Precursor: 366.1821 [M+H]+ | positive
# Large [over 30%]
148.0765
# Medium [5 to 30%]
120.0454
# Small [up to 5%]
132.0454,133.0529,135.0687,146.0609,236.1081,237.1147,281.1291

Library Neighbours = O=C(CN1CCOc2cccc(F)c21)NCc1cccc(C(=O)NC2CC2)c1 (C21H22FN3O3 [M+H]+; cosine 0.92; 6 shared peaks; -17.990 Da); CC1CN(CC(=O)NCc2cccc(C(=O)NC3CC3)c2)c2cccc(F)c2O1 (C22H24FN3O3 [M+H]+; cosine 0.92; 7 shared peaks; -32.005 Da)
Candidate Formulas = C21H23N3O3 (+2.4 ppm), C19H20FN7 (-4.4 ppm), C16H29F2N3S2 (-6.2 ppm), C21H26ClF2N (+7.2 ppm), C11H24ClF4N7 (+8.3 ppm); 54 CHNOPSFCl formulas within 10 ppm
Formula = C21H23N3O3
Rdbe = 12
Smiles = O=C(CN1CCOc2ccccc21)NCc1cccc(C(=O)NC2CC2)c1
Instrument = Bruker timsTOF Pro 2
Collision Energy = 40 eV
Ccs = 187.5
